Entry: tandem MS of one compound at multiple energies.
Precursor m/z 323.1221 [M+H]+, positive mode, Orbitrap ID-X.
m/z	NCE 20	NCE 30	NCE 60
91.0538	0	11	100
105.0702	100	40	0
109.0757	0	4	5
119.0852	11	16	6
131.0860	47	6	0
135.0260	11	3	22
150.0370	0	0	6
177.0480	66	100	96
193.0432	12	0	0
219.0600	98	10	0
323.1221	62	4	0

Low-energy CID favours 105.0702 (C8H9+), whereas high-energy CID favours 91.0538 (C7H7+).
{"fragments": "219.0600 C11H11N2OS+; 177.0480 C9H9N2S+; 135.0260 C8H7S+; 131.0860 C10H11+; 119.0852 C9H11+; 105.0702 C8H9+; 91.0538 C7H7+", "formula": "C19H18N2OS", "smiles": "CC(CC=NNC(=O)c1csc2ccccc12)c1ccccc1"}
